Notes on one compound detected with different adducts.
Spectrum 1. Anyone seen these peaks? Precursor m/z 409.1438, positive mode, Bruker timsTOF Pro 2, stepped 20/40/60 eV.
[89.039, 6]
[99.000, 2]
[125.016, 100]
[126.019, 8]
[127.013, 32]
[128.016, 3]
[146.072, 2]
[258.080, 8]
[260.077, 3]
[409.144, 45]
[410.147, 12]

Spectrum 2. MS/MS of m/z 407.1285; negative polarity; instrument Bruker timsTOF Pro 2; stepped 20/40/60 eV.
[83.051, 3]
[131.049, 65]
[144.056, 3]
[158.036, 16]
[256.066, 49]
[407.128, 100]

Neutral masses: 408.1365 from 409.1438 as [M+H]+; 408.1358 from 407.1285 as [M-H]-.
Formula: C22H21ClN4O2
Fragments: from the [M-H]- precursor, 256.066 C14H11ClN3-; 158.036 C8H4N3O-
Smiles: c1ccc2c(c1)nc(NC(=O)CCc1c(C)noc1C)n2Cc1ccc(Cl)cc1
